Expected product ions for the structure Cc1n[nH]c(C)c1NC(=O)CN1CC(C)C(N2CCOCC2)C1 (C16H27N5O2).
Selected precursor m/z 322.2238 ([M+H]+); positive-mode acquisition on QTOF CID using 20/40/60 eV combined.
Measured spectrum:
# large (> 30 %)
96.081 322.224
# medium (5–30 %)
124.088 128.095 183.150 193.109 235.156 280.177
CCS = 177.2
